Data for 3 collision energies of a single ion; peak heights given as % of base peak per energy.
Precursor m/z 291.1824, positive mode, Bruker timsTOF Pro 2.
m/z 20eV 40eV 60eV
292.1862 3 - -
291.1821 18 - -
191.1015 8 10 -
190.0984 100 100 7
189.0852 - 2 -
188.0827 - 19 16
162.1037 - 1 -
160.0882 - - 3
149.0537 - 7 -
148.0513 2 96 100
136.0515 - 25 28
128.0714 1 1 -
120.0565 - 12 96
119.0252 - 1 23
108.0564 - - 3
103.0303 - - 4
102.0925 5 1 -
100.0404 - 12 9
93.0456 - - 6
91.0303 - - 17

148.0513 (C7H6N3O+) becomes the base peak at high energy, while 190.0984 (C10H12N3O+) holds that role at low energy.
{"adduct": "[M+H]+", "fragments": "190.0984 C10H12N3O+; 188.0827 C10H10N3O+; 148.0513 C7H6N3O+; 136.0515 C6H6N3O+; 120.0565 C6H6N3+; 119.0252 C6H3N2O+; 100.0404 C4H6NO2+; 91.0303 C5H3N2+", "formula": "C15H22N4O2", "smiles": "COC1CCN(C(=O)Nc2cccnc2N2CCCC2)C1"}
